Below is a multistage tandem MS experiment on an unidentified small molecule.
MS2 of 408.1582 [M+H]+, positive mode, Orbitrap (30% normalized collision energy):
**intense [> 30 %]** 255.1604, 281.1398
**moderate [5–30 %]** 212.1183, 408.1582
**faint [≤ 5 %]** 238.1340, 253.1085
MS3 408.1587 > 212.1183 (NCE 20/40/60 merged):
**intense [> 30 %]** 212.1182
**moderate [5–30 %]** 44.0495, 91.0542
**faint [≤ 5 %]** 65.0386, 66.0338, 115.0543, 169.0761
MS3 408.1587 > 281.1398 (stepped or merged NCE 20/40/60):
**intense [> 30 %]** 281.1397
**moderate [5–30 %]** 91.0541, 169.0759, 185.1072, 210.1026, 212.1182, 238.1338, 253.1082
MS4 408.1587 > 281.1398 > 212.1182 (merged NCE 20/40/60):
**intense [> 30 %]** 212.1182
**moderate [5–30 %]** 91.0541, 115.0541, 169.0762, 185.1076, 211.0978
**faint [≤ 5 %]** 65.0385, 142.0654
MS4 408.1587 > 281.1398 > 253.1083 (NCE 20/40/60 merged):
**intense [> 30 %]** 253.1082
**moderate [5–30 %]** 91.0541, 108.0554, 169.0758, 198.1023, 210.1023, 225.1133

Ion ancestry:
C22H23ClN5O+ -(C9H9ClN2O)-> C13H14N3+
C22H23ClN5O+ -(C6H6ClN)-> C16H17N4O+ -(C3H3NO)-> C13H14N3+
C22H23ClN5O+ -(C6H6ClN)-> C16H17N4O+ -(C2H4)-> C14H13N4O+
Q: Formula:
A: C22H22ClN5O
Q: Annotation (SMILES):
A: Cc1ccccc1-c1ccc(N2CCN(C(=O)Nc3ccccc3Cl)CC2)nn1
